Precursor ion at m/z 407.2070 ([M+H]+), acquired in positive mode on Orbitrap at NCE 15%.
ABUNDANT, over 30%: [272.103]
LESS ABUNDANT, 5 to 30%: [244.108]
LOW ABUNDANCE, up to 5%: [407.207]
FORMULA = C23H26N4O3
SMILES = CCc1cccc(C)c1NC(=O)Cn1nc(N2CCOCC2)c2ccccc2c1=O
NAME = N-(2-ETHYL-6-METHYLPHENYL)-2-[4-(MORPHOLIN-4-YL)-1-OXO-1,2-DIHYDROPHTHALAZIN-2-YL]ACETAMIDE
